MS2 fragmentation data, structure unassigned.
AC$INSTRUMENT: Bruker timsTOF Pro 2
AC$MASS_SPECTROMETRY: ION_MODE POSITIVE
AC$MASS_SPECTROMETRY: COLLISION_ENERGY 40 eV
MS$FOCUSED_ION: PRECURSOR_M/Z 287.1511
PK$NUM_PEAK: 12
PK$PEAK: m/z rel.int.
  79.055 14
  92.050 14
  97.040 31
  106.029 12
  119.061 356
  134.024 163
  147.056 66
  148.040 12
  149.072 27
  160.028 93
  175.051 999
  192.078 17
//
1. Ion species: [M+H]+
2. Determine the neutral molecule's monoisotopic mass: 286.1430
3. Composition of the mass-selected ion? C15H19N4O2+
4. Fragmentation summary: 175.051 C9H7N2O2+, 134.024 C7H4NO2+, 119.061 C7H7N2+
5. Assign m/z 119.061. C7H7N2+
6. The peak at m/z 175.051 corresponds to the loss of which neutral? C6H12N2
7. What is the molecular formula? C15H18N4O2
8. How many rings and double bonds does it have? 9
9. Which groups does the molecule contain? amide; primary amine; pyrrolidine; furan; pyrazole
10. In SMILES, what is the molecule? Cn1cc(-c2ccoc2C(=O)N2CC3CCC3(N)C2)cn1
11. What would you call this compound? rac-(1R,5S)-3-[3-(1-methyl-1H-pyrazol-4-yl)furan-2-carbonyl]-3-azabicyclo[3.2.0]heptan-1-amine
